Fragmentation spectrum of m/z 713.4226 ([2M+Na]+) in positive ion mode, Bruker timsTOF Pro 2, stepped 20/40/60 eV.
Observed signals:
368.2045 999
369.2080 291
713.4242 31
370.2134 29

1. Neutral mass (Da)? 345.2165
2. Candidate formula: C18H27N5O2
3. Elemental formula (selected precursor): C36H54N10NaO4+
4. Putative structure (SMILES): CCOC1CC(N(C)c2cc(COC)nc3ncnn23)C12CCCC2
5. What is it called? N-{3-ethoxyspiro[3.4]octan-1-yl}-5-(methoxymethyl)-N-methyl-[1,2,4]triazolo[1,5-a]pyrimidin-7-amine
